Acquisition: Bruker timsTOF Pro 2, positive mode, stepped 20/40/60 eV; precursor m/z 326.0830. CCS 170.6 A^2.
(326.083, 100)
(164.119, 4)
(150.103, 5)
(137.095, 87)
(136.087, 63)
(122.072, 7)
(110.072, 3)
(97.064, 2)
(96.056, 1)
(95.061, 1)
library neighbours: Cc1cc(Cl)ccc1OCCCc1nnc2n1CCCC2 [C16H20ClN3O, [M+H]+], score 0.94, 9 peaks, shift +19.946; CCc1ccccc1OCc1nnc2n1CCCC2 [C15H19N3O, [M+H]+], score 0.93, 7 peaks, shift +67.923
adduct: [M+H]+
formula: C15H17Cl2N3O
groups: benzene ring; aryl chloride
smiles: Clc1ccc(OCCCc2nnc3n2CCCC3)c(Cl)c1
